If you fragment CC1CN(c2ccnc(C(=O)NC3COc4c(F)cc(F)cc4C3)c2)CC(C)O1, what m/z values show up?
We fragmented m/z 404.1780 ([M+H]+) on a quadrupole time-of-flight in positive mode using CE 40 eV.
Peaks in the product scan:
191.119 (100), 404.179 (17, C21H24F2N3O3+), 218.129 (13, C12H16N3O+), 209.129 (11), 169.047 (8, C9H7F2O+), 141.052 (5, C8H7F2+), 219.127 (2)
